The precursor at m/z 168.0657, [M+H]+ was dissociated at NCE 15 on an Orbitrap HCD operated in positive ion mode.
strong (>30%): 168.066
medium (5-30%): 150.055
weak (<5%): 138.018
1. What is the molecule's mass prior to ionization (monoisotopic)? 167.0582
2. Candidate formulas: C8H9NO3 (+1.1 ppm), C6H11F2NS (+2.4 ppm)
3. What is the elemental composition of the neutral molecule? C8H9NO3
4. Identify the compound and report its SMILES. CCc1c[nH]c(=O)c(C(=O)O)c1
